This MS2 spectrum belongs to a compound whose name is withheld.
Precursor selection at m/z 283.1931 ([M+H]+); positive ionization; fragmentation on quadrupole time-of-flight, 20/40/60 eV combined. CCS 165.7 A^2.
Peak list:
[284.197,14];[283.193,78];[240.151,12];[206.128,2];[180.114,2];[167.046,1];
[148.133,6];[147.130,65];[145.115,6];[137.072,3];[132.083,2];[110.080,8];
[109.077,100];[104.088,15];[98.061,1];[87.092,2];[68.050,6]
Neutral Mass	282.1856
Fragments	240.151 C12H19FN3O+; 147.130 C7H16FN2+; 145.115 C7H14FN2+; 137.072 C7H9N2O+; 104.088 C5H11FN+; 68.050 C4H6N+
Formula	C14H23FN4O
Groups	amide, tertiary amine, piperazine, pyrazole
Smiles	Cc1n[nH]c(C)c1CC(=O)N1CCN(CCCF)CC1
